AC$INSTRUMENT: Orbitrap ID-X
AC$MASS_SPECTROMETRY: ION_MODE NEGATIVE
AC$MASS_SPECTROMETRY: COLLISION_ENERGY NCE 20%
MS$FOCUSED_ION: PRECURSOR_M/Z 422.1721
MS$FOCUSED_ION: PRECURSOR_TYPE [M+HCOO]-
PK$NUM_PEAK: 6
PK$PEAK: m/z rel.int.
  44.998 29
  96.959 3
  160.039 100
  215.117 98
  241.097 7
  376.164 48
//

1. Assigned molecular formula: C22H23N3O3
2. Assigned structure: N(CC(=O)c1ccccc1)C(=O)Cc1nn(CC(C)C)c(=O)c2ccccc12
3. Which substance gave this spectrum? EiM08-38448
